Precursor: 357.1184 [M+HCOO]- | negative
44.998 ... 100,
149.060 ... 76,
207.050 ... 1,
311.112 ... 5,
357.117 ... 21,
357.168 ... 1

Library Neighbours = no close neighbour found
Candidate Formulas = C9H21N4O6P (+1.0 ppm), C15H20O7 (-2.3 ppm), C12H20F3N2O2P (-4.0 ppm); 21 CHNOPSFCl formulas within 5 ppm
Formula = C15H20O7
Fragments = 311.112 C15H19O7-, 149.060 C9H9O2-, 44.998 CHO2-
Class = Organooxygen compounds / Carbohydrates and carbohydrate conjugates
Groups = ketone; alcohol; glycoside; benzene ring
Name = Juniperoside III
Smiles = CC(=O)c1c(C)cccc1OC1OC(CO)C(O)C(O)C1O
Instrument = Orbitrap ID-X
Collision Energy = NCE 15%
